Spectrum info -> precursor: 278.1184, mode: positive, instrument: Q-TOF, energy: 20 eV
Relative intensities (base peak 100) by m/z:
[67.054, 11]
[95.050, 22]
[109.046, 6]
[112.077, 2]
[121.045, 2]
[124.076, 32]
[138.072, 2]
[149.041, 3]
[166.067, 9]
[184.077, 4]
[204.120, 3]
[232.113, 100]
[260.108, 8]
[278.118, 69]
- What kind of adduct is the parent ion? [M+H]+
- So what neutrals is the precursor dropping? CH2O2 (formic acid (or H2O + CO)) to 232.113
- Neutral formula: C15H16FNO3
- Give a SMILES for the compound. O=C(O)C(CNC(=O)C1CC12CC2)c1ccc(F)cc1
- Common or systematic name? 2-(4-fluorophenyl)-3-({spiro[2.2]pentan-1-yl}formamido)propanoic acid
